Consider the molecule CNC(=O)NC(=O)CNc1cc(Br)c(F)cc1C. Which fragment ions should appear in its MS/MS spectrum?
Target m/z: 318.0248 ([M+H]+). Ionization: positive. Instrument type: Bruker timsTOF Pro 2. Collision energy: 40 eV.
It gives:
215.983 100
186.956 3
137.064 7
136.057 8
115.051 6
Ion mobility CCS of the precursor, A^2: 164.0
